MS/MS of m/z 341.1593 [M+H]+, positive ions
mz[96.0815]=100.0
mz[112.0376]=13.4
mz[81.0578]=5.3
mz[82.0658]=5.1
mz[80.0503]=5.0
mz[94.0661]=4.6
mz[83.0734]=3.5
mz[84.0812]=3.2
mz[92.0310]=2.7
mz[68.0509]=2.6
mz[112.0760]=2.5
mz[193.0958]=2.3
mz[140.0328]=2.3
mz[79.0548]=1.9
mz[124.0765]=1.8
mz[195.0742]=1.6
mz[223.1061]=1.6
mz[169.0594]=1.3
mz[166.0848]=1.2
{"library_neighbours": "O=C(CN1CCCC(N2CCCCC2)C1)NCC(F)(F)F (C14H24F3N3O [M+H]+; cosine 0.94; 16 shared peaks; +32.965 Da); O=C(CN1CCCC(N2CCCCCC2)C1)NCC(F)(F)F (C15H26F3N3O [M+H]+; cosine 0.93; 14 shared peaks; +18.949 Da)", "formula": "C16H19F3N4O", "fragments": "112.0376 C3H5F3N+, 96.0815 C6H10N+, 82.0658 C5H8N+", "rdbe": "8", "name": "2-{2-[(1H-1,3-benzodiazol-1-yl)methyl]pyrrolidin-1-yl}-N-(2,2,2-trifluoroethyl)acetamide", "smiles": "O=C(CN1CCCC1Cn1cnc2ccccc21)NCC(F)(F)F", "instrument": "Bruker timsTOF Pro 2", "collision_energy": "60 eV", "ccs": "174.8"}
